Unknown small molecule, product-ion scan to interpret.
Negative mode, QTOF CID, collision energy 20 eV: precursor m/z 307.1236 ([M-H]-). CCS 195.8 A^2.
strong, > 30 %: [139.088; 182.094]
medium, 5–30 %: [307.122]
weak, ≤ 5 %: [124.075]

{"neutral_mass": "308.1307", "precursor_ion": "C14H19N4O2S-", "fragments": "182.094 C8H12N3O2-; 139.088 C7H11N2O-; 124.075 C7H10NO-", "formula": "C14H20N4O2S", "rdbe": "7", "groups": "urea; thiazole", "smiles": "CC(CNC(=O)Nc1cc(C(C)(C)C)on1)c1nccs1", "name": "3-(5-tert-butyl-1,2-oxazol-3-yl)-1-[2-(1,3-thiazol-2-yl)propyl]urea"}
